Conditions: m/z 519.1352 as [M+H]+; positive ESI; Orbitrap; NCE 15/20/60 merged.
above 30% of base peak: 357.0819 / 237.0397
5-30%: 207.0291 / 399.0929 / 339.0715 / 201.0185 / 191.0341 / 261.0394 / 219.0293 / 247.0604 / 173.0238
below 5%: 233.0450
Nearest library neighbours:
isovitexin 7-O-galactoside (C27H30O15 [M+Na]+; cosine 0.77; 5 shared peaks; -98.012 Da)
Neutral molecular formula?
C21H26O15
Class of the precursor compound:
Phenylpropanoids and polyketides > Coumarins and derivatives > Coumarin glycosides
Resolved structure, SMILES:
O=c1ccc2c(O)c(C3OC(CO)C(O)C(O)C3O)c(O)c(OC3OC(CO)C(O)C(O)C3O)c2o1
